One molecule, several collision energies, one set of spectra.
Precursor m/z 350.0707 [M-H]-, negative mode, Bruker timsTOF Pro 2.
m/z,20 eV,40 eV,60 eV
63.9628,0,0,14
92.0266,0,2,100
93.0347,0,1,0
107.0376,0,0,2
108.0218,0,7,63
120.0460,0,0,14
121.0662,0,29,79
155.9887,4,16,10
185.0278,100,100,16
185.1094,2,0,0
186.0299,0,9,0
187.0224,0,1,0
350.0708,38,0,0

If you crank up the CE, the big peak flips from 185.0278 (C8H9O3S-) to 92.0266 (C6H4O-).
Question: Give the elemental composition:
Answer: C16H17NO6S
Question: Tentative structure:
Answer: CCOc1ccc(S(=O)(=O)Nc2ccc(OCC(=O)O)cc2)cc1
Question: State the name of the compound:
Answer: 2-[4-(4-ethoxybenzenesulfonamido)phenoxy]acetic acid
